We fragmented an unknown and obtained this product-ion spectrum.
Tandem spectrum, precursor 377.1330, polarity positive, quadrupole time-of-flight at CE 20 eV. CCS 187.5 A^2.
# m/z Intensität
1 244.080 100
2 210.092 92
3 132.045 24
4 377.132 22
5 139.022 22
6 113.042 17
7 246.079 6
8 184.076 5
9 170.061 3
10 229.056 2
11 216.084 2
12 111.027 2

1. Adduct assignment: [M+H]+
2. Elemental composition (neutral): C22H20N2O2S
3. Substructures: amide, nitrile, benzene ring, thiophene
4. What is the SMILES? Cc1cc(C(=O)Nc2ccccc2COc2ccc(CC#N)cc2)sc1C
